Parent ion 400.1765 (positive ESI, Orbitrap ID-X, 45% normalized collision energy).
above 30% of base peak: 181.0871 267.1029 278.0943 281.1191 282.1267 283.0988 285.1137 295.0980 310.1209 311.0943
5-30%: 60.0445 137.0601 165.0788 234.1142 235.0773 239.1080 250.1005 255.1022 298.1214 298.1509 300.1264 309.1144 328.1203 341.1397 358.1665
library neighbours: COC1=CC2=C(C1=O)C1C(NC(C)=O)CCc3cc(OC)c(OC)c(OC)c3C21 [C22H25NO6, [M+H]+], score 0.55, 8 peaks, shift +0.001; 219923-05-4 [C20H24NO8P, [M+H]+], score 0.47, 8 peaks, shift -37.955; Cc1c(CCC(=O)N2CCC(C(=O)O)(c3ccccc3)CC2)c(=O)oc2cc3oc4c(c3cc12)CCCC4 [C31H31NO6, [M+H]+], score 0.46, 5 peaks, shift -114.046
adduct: [M+H]+
formula: C22H25NO6
fragments: 295.0980 C18H15O4+; 285.1137 C17H17O4+; 281.1191 C18H17O3+; 267.1029 C17H15O3+; 181.0871 C10H13O3+
np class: Alkaloids; Tyrosine alkaloids; Phenethylisoquinoline alkaloids
groups: amide, methoxy, benzene ring
smiles: COc1cc2c(c(OC)c1OC)-c1ccc(OC)c(=O)cc1C(NC(C)=O)CC2
name: colchicine
reported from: Colchicum autumnale, Colchicum speciosum, among others
